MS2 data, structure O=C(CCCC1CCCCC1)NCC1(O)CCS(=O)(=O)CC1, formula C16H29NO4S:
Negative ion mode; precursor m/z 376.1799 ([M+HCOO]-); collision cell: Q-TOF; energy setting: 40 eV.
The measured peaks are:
strong (>30%): 168.140 [C10H18NO-] 182.155 [C11H20NO-] 238.182 [C14H24NO2-] 266.214 [C16H28NO2-] 330.175 [C16H28NO4S-]
medium (5-30%): 83.050 [C5H7O-] 85.066 [C5H9O-] 93.002 [C2H5O2S-] 236.165 [C14H22NO2-] 302.143 [C14H24NO4S-]
weak (<5%): 63.962 [O2S-] 114.093 [C6H12NO-]
CCS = 191.5
